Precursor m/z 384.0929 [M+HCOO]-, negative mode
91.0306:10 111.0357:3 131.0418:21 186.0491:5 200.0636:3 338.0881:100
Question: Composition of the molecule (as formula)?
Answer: C16H16ClF2N3O
Question: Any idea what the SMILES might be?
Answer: Cn1cc(C(=O)NC2CC(c3ccccc3Cl)C2)c(C(F)F)n1
Question: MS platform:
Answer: Bruker timsTOF Pro 2
Question: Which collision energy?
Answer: stepped 20/40/60 eV
Question: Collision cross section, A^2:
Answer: 192.4
